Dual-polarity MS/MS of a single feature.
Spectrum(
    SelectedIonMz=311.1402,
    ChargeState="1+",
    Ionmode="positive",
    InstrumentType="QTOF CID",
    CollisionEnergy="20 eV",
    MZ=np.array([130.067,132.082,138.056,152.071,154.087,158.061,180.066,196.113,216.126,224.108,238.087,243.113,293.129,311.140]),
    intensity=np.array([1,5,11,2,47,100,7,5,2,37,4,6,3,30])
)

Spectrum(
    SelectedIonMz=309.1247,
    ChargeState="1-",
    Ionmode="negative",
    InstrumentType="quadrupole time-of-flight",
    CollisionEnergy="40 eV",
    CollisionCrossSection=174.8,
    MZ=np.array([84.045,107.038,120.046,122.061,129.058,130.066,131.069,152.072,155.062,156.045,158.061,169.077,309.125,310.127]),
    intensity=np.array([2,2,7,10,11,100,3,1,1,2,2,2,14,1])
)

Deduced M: 310.1329 from 311.1402 as [M+H]+; 310.1320 from 309.1247 as [M-H]-.
Provide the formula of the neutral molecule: C18H18N2O3. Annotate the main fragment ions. from the [M+H]+ precursor, 243.113 C14H15N2O2+, 180.066 C9H10NO3+, 158.061 C10H8NO+, 154.087 C8H12NO2+, 138.056 C7H8NO2+. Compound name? 3-[2-(furan-2-yl)morpholine-4-carbonyl]-2-methyl-1H-indole. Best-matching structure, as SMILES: Cc1[nH]c2ccccc2c1C(=O)N1CCOC(c2ccco2)C1.
